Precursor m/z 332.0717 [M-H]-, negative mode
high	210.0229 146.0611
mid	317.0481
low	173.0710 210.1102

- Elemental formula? C15H15N3O4S
- Annotate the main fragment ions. 317.0481 C14H11N3O4S-; 210.0229 C9H8NO3S-; 146.0611 C9H8NO-
- Connectivity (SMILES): COc1ccc(NS(=O)(=O)c2ccc3c(c2)CC(=O)N3C)cn1
- Instrument: Bruker timsTOF Pro 2
- CE: 40 eV
- CCS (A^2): 179.8
